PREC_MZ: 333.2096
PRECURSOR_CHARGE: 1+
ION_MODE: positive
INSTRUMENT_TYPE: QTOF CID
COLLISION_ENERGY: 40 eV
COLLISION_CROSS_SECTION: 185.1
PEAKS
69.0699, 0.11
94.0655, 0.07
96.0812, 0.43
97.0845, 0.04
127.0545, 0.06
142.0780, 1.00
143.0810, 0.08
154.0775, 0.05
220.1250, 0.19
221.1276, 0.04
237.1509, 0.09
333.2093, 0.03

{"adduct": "[M+H]+", "formula": "C18H25FN4O", "smiles": "CCc1ncnc(NC23CCC2CN(C(=O)C2CCCC2)C3)c1F"}
